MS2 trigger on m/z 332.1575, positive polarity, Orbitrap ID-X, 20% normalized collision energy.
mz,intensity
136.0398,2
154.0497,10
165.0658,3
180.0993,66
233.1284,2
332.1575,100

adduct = [M+H]+
formula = C15H20F3N3O2
groups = amide; tertiary amine; pyridine; piperidine; trifluoromethyl
smiles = Cn1cccc(C(=O)NCC2CCN(CC(F)(F)F)CC2)c1=O
